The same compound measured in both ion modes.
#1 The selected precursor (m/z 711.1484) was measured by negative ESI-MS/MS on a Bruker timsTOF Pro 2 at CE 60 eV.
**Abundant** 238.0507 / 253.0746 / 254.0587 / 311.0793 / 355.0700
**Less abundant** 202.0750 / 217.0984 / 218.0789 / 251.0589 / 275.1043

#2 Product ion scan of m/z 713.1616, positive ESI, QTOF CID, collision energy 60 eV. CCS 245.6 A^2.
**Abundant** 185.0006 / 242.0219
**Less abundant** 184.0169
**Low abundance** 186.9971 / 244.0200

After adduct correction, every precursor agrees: 356.0778 from 711.1484 as [2M-H]-, 356.0772 from 713.1616 as [2M+H]+.
Formula: C15H17ClN2O6
Fragments: from the [2M+H]+ precursor, 242.0219 C10H9ClNO4+, 185.0006 C8H6ClO3+, 184.0169 C8H7ClNO2+
Smiles: COc1cc(C(=O)N2CCCC2C(=O)O)cc(Cl)c1OCC(N)=O
